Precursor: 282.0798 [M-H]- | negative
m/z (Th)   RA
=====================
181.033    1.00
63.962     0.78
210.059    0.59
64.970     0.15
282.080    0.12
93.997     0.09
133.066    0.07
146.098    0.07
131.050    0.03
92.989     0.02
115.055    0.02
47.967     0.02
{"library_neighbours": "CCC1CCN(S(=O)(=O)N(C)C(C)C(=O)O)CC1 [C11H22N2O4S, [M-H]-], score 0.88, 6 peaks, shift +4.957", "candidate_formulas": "C14H10FN5O (+0.5 ppm), C7H18N5O3PS (+1.0 ppm), C11H19F2NOS2 (-1.9 ppm), C13H17NO4S (-2.7 ppm); 11 CHNOPSFCl formulas within 5 ppm", "formula": "C13H17NO4S", "fragments": "210.059 C10H12NO2S-; 181.033 C9H9O2S-; 93.997 CH4NO2S-; 64.970 HO2S-; 63.962 O2S-", "rdbe": "6", "smiles": "c12cc(S(=O)(=O)N(C)C(C)C(=O)O)ccc1CCC2", "instrument": "Orbitrap ID-X, MSn scans merged into one pseudo-MS2", "collision_energy": "NCE 20/30/40/60 merged"}
